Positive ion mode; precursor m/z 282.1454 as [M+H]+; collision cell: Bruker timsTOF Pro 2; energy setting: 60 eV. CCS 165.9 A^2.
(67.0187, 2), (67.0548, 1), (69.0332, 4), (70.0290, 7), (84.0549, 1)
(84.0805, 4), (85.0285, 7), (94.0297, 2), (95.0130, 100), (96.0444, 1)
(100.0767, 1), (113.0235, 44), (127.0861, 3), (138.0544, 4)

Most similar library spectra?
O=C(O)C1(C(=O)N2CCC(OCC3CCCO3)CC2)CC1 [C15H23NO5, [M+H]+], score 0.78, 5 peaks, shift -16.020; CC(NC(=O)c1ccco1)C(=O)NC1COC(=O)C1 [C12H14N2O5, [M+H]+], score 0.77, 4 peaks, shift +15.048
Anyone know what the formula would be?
C13H19N3O4
Which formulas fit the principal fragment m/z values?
113.0235 C5H5O3+; 95.0130 C5H3O2+; 85.0285 C4H5O2+
Groups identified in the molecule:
carboxylic acid, amide
Give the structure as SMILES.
CC(NC(=O)C1(C(=O)O)CC1)c1nc(C(C)(C)C)no1
